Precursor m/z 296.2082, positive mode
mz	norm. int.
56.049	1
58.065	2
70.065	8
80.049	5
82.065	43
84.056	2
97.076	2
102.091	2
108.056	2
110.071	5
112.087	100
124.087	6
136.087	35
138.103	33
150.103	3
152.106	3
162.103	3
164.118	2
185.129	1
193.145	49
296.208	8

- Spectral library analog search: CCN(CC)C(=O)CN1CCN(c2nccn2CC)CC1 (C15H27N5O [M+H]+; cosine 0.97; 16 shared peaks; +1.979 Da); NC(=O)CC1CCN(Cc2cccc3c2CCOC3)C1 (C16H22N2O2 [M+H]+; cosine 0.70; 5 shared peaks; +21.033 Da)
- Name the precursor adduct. [M+H]+
- Give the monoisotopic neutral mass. 295.2008
- Formula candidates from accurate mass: C14H25N5O2 (+0.3 ppm), C9H26ClN9 (+3.2 ppm), C11H26FN5O3 (-3.5 ppm), C13H29NO6 (+4.9 ppm)
- Which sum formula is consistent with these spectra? C14H25N5O2
- Top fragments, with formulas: 193.145 C10H17N4+, 138.103 C7H12N3+, 136.087 C7H10N3+, 112.087 C5H10N3+, 82.065 C5H8N+
- Structure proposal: CCn1ccnc1N1CCN(CC(=O)NCCOC)CC1
- Instrument: Orbitrap ID-X
- CE: 45% (normalized)
